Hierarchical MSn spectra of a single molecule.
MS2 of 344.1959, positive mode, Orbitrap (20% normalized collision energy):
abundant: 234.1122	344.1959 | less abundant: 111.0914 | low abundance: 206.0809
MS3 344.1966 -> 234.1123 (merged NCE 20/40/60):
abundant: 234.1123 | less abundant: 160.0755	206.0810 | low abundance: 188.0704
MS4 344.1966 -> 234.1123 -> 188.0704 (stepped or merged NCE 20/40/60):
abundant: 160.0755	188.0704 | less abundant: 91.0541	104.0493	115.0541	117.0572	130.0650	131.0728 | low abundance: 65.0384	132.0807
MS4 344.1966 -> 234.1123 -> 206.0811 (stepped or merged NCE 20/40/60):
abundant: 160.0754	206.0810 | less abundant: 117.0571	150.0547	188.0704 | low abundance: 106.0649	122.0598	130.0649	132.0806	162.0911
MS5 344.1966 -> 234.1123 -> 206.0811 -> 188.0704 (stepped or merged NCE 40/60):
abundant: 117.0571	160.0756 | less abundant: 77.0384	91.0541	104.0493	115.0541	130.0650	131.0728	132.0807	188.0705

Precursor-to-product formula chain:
C19H26N3O3+ -(C6H10N2)-> C13H16NO3+ -(C2H6O)-> C11H10NO2+
C19H26N3O3+ -(C6H10N2)-> C13H16NO3+ -(C2H4)-> C11H12NO3+ -(H2O)-> C11H10NO2+
Adduct	[M+H]+
Formula	C19H25N3O3
Smiles	CCOC(=O)C1=C(C)NC2=C(C(=O)CCC2)C1c1cnn(CC)c1C
